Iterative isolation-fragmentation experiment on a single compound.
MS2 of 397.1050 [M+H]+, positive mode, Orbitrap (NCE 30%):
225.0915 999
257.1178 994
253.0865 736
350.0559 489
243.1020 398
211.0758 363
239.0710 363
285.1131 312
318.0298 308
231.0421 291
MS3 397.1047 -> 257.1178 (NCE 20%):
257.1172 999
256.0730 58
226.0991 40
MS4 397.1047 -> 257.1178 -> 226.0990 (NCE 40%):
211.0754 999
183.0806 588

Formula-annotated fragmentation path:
C18H22O8P+ -(C2H5O5P)-> C16H17O3+ -(CH3O)-> C15H14O2+
FORMULA	C18H21O8P
SMILES	COc1ccc(C=Cc2cc(OC)c(OC)c(OC)c2)cc1OP(=O)(O)O
NAME	Fosbretabulin
